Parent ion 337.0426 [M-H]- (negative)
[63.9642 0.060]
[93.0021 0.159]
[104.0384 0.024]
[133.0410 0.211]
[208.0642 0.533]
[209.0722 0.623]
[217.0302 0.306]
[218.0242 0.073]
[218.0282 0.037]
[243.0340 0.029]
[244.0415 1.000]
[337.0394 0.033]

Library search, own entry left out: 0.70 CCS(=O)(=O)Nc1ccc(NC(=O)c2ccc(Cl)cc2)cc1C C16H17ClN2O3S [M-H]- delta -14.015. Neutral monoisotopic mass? 338.0492. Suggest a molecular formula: C15H15ClN2O3S. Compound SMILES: c1(NS(=O)(=O)CC)ccc(NC(=O)c2cccc(Cl)c2)cc1. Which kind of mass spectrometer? Bruker timsTOF Pro 2. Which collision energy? 40 eV. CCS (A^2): 180.2.
